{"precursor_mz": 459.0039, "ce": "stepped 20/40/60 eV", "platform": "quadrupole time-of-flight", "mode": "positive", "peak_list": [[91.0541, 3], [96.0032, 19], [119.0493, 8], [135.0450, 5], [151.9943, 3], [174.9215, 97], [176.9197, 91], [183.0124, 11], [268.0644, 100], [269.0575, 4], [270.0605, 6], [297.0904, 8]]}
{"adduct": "[M+H]+", "formula": "C17H19BrN2O4S2", "smiles": "Cc1ccc(C(=O)NCc2ccc(Br)s2)cc1S(=O)(=O)N1CCOCC1"}
